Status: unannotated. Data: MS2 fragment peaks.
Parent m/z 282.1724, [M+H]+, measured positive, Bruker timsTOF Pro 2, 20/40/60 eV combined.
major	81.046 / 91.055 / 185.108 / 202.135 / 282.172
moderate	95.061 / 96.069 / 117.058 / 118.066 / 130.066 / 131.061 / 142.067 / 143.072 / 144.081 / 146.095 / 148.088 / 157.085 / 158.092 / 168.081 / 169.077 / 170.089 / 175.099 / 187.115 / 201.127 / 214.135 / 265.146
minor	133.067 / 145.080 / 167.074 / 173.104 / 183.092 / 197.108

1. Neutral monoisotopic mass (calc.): 281.1640
2. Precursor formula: C16H20N5+
3. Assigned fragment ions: 202.135 C12H16N3+, 185.108 C12H13N2+, 175.099 C9H11N4+, 91.055 C7H7+, 81.046 C4H5N2+
4. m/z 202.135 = C12H16N3+
5. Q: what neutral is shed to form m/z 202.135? C4H4N2
6. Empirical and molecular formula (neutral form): C16H19N5
7. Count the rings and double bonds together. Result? 10
8. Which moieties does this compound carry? aniline nitrogen; benzene ring; pyrazole
9. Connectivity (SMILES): CCc1c(NCc2cn[nH]c2)cnn1-c1ccccc1C
